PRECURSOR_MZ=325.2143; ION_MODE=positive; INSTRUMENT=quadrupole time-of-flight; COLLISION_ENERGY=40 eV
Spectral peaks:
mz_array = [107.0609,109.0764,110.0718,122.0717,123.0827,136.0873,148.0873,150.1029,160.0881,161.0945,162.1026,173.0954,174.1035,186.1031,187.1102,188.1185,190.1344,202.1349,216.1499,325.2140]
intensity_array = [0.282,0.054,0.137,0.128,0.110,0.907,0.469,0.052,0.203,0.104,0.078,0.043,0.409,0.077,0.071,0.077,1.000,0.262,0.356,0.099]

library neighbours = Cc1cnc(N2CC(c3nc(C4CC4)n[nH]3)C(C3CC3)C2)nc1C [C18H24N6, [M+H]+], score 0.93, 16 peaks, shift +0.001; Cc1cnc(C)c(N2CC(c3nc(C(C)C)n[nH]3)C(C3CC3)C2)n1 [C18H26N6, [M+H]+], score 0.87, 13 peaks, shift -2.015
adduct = [M+H]+
formula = C18H24N6
fragments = 216.1499 C13H18N3+; 190.1344 C11H16N3+; 174.1035 C10H12N3+; 148.0873 C8H10N3+; 136.0873 C7H10N3+
groups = pyrrolidine
smiles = Cc1cnc(C)c(N2CC(c3nc(C4CC4)n[nH]3)C(C3CC3)C2)n1
name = 3-[(3R,4R)-3-cyclopropyl-4-(3-cyclopropyl-1H-1,2,4-triazol-5-yl)pyrrolidin-1-yl]-2,5-dimethylpyrazine
